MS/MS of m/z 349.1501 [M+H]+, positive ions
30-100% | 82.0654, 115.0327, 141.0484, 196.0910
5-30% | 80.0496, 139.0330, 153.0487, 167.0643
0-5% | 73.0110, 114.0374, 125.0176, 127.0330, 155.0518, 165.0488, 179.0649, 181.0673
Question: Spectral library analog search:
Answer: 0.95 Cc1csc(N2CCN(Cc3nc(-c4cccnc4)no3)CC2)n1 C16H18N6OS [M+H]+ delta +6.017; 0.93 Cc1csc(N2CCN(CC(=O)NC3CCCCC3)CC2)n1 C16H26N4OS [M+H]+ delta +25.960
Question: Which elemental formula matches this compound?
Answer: C17H21FN4OS
Question: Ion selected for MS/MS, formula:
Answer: C17H22FN4OS+
Question: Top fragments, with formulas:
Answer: 141.0484 C6H9N2S+; 115.0327 C4H7N2S+; 82.0654 C5H8N+
Question: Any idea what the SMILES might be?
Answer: Cc1cnc(N2CCN(CCC(=O)Nc3ccccc3F)CC2)s1
Question: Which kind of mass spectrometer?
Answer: Bruker timsTOF Pro 2
Question: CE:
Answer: 40 eV
Question: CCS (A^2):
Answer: 187.3
